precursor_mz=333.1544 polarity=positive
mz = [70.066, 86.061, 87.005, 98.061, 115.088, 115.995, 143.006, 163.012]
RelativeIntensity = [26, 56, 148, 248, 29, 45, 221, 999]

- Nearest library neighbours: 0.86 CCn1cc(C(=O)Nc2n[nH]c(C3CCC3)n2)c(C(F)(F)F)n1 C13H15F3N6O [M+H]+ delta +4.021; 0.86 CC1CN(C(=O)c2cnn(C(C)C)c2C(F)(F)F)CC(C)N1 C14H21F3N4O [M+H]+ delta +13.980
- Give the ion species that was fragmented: [M+H]+
- Candidate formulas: C18H27Cl2F (-0.8 ppm), C11H21ClN8O2 (-1.4 ppm), C14H19F3N4O2 (+3.4 ppm); 48 CHNOPSFCl formulas within 10 ppm
- Top-ranked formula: C14H19F3N4O2
- Identify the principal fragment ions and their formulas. 163.012 C5H2F3N2O+, 98.061 C5H8NO+, 86.061 C4H8NO+
- Notes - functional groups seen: amide, pyrrolidine, pyrazole, trifluoromethyl
- Compound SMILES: CC(C)(C)n1ncc(C(=O)N2CCC(C(N)=O)C2)c1C(F)(F)F
- Instrument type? Bruker timsTOF Pro 2
- CE: 60 eV
- Collision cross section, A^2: 171.2
